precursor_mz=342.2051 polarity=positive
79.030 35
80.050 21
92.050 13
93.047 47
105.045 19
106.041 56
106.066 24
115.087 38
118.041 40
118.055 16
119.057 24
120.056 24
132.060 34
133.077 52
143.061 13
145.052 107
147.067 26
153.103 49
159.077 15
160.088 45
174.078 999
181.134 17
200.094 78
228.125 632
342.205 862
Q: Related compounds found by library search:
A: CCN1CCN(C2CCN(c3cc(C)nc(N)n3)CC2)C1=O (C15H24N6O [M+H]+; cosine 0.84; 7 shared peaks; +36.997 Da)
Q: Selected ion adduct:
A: [M+H]+
Q: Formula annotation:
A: C17H23N7O
Q: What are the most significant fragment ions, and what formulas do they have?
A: 228.125 C12H14N5+, 174.078 C8H8N5+, 145.052 C7H5N4+
Q: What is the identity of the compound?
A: 1-ethyl-3-{1-[6-(1H-pyrazol-1-yl)pyrazin-2-yl]piperidin-4-yl}imidazolidin-2-one
Q: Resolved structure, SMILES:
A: C1(N2CCN(CC)C2=O)CCN(c2cncc(-n3cccn3)n2)CC1
Q: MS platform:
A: Bruker timsTOF Pro 2
Q: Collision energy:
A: stepped 20/40/60 eV
